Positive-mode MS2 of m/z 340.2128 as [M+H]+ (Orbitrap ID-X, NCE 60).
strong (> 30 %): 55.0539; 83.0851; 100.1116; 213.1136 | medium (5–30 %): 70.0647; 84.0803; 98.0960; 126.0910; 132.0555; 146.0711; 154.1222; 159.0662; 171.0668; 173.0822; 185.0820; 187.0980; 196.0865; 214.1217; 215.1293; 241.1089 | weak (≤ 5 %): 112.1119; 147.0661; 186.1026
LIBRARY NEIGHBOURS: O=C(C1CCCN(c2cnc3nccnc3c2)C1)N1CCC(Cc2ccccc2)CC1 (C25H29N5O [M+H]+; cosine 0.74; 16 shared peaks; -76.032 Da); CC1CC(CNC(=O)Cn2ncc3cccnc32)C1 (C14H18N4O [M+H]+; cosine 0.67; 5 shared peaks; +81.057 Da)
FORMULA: C19H25N5O
FRAGMENTS: 213.1136 C12H13N4+; 126.0910 C7H12NO+; 100.1116 C6H14N+; 83.0851 C6H11+; 55.0539 C4H7+
GROUPS: amide; pyridine; piperidine
NAME: 3-(3-METHYLPIPERIDINE-1-CARBONYL)-1-{PYRIDO[2,3-B]PYRAZIN-7-YL}PIPERIDINE
SMILES: CC1CCCN(C(=O)C2CCCN(c3cnc4nccnc4c3)C2)C1
